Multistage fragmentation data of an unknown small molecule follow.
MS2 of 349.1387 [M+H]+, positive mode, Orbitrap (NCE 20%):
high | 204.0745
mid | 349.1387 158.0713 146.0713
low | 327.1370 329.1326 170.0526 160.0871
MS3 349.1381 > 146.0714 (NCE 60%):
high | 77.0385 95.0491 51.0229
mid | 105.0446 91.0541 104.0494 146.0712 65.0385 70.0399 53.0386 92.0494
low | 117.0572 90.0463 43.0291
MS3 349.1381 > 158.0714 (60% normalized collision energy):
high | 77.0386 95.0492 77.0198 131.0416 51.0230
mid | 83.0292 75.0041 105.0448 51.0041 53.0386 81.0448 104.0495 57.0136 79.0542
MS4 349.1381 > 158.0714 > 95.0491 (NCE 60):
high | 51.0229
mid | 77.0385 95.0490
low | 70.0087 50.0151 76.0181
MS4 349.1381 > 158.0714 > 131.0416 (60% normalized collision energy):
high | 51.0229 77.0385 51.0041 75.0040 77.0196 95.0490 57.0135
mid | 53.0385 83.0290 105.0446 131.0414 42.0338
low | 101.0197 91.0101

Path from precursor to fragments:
C16H16F3N6+ -(C8H8F3N3)-> C8H8N3+
C16H16F3N6+ -(C7H8F3N3)-> C9H8N3+
FORMULA: C16H15F3N6
SMILES: FC(F)(F)c1cc2n(n1)CCN(Cc1nncn1-c1ccccc1)C2
